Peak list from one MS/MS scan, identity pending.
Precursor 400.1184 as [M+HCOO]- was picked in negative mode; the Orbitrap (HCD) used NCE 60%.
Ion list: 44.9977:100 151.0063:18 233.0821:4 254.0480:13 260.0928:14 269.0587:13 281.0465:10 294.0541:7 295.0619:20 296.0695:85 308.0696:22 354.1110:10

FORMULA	C18H18ClN5O
SMILES	OCCCNc1cc(-c2ccnc(Nc3cccc(Cl)c3)n2)ccn1
